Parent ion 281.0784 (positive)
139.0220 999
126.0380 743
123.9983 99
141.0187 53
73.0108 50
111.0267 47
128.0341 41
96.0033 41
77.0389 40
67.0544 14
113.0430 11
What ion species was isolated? [M+H]+. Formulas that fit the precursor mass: C8H11F3N6S (-2.4 ppm), C13H16N2OS2 (+2.6 ppm), C12H13ClN4O2 (-5.6 ppm), C11H7F3N6 (+9.6 ppm), C9H14ClFN4O3 (-9.7 ppm); 48 CHNOPSFCl formulas within 10 ppm. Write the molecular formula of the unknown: C13H16N2OS2. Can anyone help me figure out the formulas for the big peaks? 139.0220 C7H7OS+, 126.0380 C6H8NS+, 123.9983 C6H4OS+, 111.0267 C6H7S+, 96.0033 C5H4S+. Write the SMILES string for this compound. CCc1ccc(C(=O)NCCc2nc(C)cs2)s1. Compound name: 5-ethyl-N-[2-(4-methyl-1,3-thiazol-2-yl)ethyl]thiophene-2-carboxamide. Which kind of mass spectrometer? Bruker timsTOF Pro 2. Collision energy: 40 eV. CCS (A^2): 164.4.
